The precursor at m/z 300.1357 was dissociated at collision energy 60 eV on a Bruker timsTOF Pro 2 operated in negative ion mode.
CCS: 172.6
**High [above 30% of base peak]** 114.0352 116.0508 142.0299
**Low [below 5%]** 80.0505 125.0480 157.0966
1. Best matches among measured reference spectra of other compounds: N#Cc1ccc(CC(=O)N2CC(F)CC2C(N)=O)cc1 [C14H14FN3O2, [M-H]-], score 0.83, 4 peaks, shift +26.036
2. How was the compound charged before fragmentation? [M-H]-
3. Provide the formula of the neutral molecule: C16H19N3O3
4. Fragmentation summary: 157.0966 C7H13N2O2-; 142.0299 C9H4NO-; 116.0508 C8H6N-; 114.0352 C8H4N-; 80.0505 C5H6N-
5. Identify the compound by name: 1-[2-(4-cyanophenyl)acetyl]-2-(methoxymethyl)pyrrolidine-2-carboxamide
6. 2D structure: COCC1(C(N)=O)CCCN1C(=O)Cc1ccc(C#N)cc1
